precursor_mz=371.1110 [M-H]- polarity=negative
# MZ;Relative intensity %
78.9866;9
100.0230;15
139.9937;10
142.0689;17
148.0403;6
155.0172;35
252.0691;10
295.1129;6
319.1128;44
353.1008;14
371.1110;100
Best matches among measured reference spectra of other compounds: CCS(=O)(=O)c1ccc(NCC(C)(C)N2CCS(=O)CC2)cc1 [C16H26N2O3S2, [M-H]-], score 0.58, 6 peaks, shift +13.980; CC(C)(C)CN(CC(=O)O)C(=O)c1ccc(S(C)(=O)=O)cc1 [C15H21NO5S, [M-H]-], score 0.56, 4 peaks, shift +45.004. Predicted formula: C16H24N2O4S2. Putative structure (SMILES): CC(C)(CNC(=O)c1ccc(S(C)(=O)=O)cc1)N1CCS(=O)CC1. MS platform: Bruker timsTOF Pro 2. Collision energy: 20/40/60 eV combined. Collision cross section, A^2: 193.0.
